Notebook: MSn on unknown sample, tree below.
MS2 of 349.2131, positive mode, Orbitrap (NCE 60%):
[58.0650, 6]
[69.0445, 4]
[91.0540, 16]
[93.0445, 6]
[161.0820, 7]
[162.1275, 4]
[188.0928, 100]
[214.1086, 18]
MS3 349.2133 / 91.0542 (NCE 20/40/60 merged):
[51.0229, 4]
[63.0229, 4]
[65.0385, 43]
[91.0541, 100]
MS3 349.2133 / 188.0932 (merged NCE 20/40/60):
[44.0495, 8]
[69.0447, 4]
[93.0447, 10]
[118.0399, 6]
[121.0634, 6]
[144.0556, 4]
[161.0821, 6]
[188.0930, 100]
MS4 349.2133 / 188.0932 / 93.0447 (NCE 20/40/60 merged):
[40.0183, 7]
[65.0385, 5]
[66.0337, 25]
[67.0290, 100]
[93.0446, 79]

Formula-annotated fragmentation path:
C20H25N6+, minus C13H18N6 gives C7H7+
C20H25N6+, minus C11H15N gives C9H10N5+
Precursor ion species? [M+H]+
State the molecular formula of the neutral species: C20H24N6
Name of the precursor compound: 4-[4-(3-phenylpropyl)piperazin-1-yl]-6-(1H-pyrazol-1-yl)pyrimidine
Resolved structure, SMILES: c1ccc(CCCN2CCN(c3cc(-n4cccn4)ncn3)CC2)cc1
